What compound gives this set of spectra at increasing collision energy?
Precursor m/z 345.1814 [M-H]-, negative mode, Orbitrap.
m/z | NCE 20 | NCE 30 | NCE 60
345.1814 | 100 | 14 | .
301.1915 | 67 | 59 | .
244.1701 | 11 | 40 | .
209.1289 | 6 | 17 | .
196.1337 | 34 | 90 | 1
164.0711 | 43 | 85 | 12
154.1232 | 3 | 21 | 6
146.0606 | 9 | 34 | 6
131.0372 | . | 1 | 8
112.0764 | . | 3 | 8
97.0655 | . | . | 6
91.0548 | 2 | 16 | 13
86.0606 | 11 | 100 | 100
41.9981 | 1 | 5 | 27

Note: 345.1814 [C19H25N2O4-] is the top peak at low CE, replaced by 86.0606 [C4H8NO-] once the energy is high.
Label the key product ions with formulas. 301.1915 C18H25N2O2-; 209.1289 C11H17N2O2-; 196.1337 C11H18NO2-; 164.0711 C9H10NO2-; 154.1232 C9H16NO-; 146.0606 C9H8NO-; 91.0548 C7H7-; 86.0606 C4H8NO-. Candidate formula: C19H26N2O4. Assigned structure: C(C)(C)C(=O)N1CCC(C(=O)N(CC(=O)O)Cc2ccccc2)CC1.
